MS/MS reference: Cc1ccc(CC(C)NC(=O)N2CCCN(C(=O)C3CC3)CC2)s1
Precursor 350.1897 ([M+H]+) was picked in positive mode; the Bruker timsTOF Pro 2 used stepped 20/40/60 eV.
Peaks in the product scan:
big peaks, > 30 %: 101.1076 [C5H13N2+]; 169.1342 [C9H17N2O+]
mid-size peaks, 5–30 %: 69.0336 [C4H5O+]; 111.0267 [C6H7S+]; 126.0918 [C7H12NO+]; 127.0875 [C6H11N2O+]; 139.0581 [C8H11S+]; 195.1134 [C10H15N2O2+]; 238.1557 [C12H20N3O2+]; 350.1897 [C18H28N3O2S+]
small peaks, ≤ 5 %: 84.0808 [C5H10N+]; 212.1401 [C10H18N3O2+]
CCS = 176.7
